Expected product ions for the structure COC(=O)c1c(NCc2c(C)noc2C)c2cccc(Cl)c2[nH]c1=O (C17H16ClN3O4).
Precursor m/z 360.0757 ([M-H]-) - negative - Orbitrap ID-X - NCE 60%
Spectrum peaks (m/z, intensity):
82.0292 54.4% <C4H4NO->, 123.0557 100.0%, 175.0059 33.0%, 216.0085 42.9%, 217.0163 48.4%, 218.9957 73.1% <C10H4ClN2O2->, 245.0112 40.8% <C12H6ClN2O2->, 259.0269 78.8%
